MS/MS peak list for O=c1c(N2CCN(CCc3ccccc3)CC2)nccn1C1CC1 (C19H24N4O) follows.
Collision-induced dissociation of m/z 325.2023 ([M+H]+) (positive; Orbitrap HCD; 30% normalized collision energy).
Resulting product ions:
178.0974: 100; 325.2019: 17; 174.1277: 8; 175.1230: 7; 148.1119: 5; 105.0697: 4
